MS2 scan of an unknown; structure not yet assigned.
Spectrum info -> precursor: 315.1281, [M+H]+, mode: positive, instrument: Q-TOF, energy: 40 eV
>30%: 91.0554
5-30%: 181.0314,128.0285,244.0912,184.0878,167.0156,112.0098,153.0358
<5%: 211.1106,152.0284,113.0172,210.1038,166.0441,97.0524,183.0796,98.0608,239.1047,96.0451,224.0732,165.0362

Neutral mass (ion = [M+H]+): 315.1281 - 1.0073 = 314.1208 Da.
46 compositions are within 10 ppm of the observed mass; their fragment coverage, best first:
C16H18N4OS +2.2 ppm, 99%
C15H20ClFN2O2 +3.5 ppm, 92%
C11H18F4N4S +6.3 ppm, 91%
Top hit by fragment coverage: C16H18N4OS [+2.2 ppm, RDBE 10]
MS2 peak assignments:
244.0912 C13H14N3S+, loss of C3H5NO
181.0314 C7H7N3OS+, loss of C9H12N
167.0156 C6H5N3OS+, loss of C10H14N
128.0285 C4H6N3S+, loss of C12H13NO
91.0554 C7H7+, loss of C9H12N4OS; benzyl/tropylium
This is 3-{[6-(benzylsulfanyl)pyrazin-2-yl]amino}-1-methylpyrrolidin-2-one (C16H18N4OS): CN1CCC(Nc2cncc(SCc3ccccc3)n2)C1=O
